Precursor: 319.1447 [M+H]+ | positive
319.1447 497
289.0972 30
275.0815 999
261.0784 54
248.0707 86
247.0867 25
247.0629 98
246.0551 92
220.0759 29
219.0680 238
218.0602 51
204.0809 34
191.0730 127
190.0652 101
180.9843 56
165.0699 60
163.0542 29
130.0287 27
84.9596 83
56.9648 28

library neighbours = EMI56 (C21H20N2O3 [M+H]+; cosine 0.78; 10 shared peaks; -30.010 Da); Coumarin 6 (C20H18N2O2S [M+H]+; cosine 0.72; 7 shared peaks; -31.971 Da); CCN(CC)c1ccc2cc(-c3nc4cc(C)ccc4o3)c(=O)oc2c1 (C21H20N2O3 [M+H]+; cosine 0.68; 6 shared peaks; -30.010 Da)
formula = C20H18N2O2
precursor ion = C20H19N2O2+
smiles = CCN(CC)c1ccc2nc3c4ccccc4c(=O)cc-3oc2c1
name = Nile red
instrument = Orbitrap ID-X, MSn scans merged into one pseudo-MS2
collision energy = NCE 20/40/60 merged
